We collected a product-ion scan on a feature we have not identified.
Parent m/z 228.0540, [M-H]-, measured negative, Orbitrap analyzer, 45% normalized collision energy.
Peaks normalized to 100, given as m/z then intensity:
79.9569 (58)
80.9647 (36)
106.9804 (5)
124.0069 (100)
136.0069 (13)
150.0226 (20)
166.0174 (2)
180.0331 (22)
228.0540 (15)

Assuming [M-H]-, subtracting the adduct gives 228.0540 + 1.0073 = 229.0613 Da for the neutral.
Candidate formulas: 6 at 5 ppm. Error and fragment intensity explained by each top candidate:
C8H12N3O3P -1.5 ppm, 47%
C9H12ClN3O2 -2.3 ppm, 9%
C6H15NO6S -3.2 ppm, 100%
In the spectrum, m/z 79.9569 is attributed to O3S- from C6H15NO6S, which C8H12N3O3P cannot reproduce.
The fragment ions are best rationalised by C6H15NO6S (delta -3.2 ppm, RDBE 0).
Product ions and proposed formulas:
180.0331 C5H10NO4S-, loss of CH4O2
150.0226 C4H8NO3S-, loss of C2H6O3
124.0069 C2H6NO3S-, loss of C4H8O3; taurine
80.9647 HO3S-, loss of C6H13NO3
79.9569 O3S-, loss of C6H14NO3; SO3 radical anion
Fragment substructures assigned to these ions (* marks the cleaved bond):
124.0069 *NCCS(=O)(=O)O
80.9647 *S(=O)(=O)O
79.9569 *S(=O)(=O)O
Class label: Organosulfonic acids and derivatives
The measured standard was TES (C6H15NO6S), SMILES O=S(=O)(O)CCNC(CO)(CO)CO.
